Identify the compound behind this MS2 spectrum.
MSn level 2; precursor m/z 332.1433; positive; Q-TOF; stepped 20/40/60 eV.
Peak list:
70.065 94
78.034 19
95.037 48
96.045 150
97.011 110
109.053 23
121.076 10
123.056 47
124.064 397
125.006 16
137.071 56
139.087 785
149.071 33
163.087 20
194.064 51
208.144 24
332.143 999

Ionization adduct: [M+H]+
Calculate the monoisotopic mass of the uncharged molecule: 331.1354
Give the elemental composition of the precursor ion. C17H22N3O2S+
What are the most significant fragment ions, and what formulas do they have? 194.064 C10H12NOS+; 139.087 C7H11N2O+; 137.071 C7H9N2O+; 124.064 C6H8N2O+; 97.011 C5H5S+; 96.045 C5H6NO+; 95.037 C5H5NO+; 70.065 C4H8N+
Deduce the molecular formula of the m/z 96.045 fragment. C5H6NO+
Which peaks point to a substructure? 70.065 = pyrrolinium (proline/pyrrolidine immonium)
Empirical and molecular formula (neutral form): C17H21N3O2S
Resolved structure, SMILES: CN(C)c1ncccc1OC1CCN(C(=O)Cc2cccs2)C1
